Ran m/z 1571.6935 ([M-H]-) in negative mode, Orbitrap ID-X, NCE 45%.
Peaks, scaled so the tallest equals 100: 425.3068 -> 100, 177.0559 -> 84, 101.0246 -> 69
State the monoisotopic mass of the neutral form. 1572.6984. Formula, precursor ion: C75H111O35-. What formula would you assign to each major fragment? 177.0559 C10H9O3-; 101.0246 C4H5O3-. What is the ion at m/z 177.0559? C10H9O3-. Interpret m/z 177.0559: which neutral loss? C65H102O32. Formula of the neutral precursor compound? C75H112O35. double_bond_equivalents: 20. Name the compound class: Lipids and lipid-like molecules / Prenol lipids. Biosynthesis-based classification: Terpenoids; Triterpenoids. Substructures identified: carboxylic acid; ester; alcohol; methoxy; glycoside; benzene ring. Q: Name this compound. Senegin III. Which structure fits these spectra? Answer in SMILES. COc1ccc(C=CC(=O)OC2C(C)OC(OC(=O)C34CCC(C)(C)CC3C3=CCC5C6(C)CC(O)C(OC7OC(CO)C(O)C(O)C7O)C(C)(C(=O)O)C6CCC5(C)C3(CO)CC4)C(OC3OC(C)C(OC4OCC(OC5OC(CO)C(O)C(O)C5O)C(O)C4O)C(O)C3O)C2OC2OC(C)C(O)C(O)C2O)cc1.
